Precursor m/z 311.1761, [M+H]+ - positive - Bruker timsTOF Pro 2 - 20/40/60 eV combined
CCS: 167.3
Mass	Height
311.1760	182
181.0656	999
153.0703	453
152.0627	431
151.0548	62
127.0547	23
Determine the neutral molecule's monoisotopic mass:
310.1681
Give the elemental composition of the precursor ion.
C19H23N2O2+
Which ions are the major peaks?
181.0656 C13H9O+, 153.0703 C12H9+, 152.0627 C12H8+, 151.0548 C12H7+
What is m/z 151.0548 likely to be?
C12H7+
What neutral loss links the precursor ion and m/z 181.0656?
C6H14N2O
Formula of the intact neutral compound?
C19H22N2O2
Rings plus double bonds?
10
Groups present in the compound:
amide; alcohol; tertiary amine; benzene ring; pyrrolidine
Report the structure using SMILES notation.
CN(C)C1CN(C(=O)c2ccccc2-c2ccccc2)CC1O
